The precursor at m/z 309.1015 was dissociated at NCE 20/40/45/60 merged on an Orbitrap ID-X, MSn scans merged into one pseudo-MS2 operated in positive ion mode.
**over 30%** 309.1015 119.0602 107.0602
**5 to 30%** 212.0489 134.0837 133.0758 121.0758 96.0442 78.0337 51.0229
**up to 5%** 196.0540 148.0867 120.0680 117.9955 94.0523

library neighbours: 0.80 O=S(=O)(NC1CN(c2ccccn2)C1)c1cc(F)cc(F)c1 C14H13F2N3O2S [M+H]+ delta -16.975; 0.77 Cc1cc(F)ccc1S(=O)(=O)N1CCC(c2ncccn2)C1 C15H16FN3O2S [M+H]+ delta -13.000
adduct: [M+H]+
formula: C13H16N4O3S
groups: sulfonamide, pyridine
smiles: Cc1noc(C)c1S(=O)(=O)NC1CN(c2ccccn2)C1
